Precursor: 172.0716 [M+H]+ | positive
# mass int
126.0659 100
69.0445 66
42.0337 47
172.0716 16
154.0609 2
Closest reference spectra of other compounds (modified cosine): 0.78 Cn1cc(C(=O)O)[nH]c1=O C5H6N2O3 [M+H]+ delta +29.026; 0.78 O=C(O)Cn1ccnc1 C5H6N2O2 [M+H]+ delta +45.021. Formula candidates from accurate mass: C6H9N3O3 (-0.4 ppm), C4H11F2N3S (+0.9 ppm). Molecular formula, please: C6H9N3O3. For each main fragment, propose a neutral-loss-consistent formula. 126.0659 C5H8N3O+. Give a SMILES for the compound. Cc1nn(CC(=O)O)c(=O)n1C. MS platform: Orbitrap ID-X, MSn scans merged into one pseudo-MS2. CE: merged NCE 15/20/40/60.
